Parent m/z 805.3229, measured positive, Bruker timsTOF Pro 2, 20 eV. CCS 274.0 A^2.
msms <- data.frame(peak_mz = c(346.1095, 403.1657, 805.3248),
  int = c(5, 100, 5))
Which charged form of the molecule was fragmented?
[2M+H]+
Monoisotopic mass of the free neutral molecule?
402.1580
What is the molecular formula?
C24H22N2O4
Resolved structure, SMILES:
O=C(NC1CC1)c1ccc(CN(C(=O)c2cc3ccccc3c(=O)o2)C2CC2)cc1
